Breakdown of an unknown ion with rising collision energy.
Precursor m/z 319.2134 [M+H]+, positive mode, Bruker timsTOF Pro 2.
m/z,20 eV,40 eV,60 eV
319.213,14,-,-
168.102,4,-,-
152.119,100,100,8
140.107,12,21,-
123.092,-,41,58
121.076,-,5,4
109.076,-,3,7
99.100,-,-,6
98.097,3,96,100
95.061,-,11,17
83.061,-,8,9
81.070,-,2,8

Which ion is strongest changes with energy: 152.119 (C8H14N3+) at the low end, 98.097 (C6H12N+) at the high end.
Fragments	152.119 C8H14N3+; 140.107 C8H14NO+; 123.092 C7H11N2+; 98.097 C6H12N+; 95.061 C5H7N2+
Formula	C17H26N4O2
Smiles	CC(=O)NC1(C(=O)N2CCC(c3nccn3C)C2)CCCCC1
